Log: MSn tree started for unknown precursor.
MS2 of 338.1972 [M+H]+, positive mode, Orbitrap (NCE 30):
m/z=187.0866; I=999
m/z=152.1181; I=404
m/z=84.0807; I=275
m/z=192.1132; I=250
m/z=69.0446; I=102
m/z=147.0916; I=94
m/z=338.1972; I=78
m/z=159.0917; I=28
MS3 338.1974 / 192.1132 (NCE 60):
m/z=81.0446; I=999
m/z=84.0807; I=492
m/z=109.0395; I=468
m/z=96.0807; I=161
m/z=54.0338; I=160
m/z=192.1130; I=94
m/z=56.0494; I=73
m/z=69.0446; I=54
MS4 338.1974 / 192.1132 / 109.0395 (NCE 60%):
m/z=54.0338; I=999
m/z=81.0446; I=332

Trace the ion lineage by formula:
C19H24N5O+, minus C9H10N2 gives C10H14N3O+
Formula	C19H23N5O
Smiles	CCc1nc2ccccc2n1CC(=O)N1CCCCC1c1ncc[nH]1
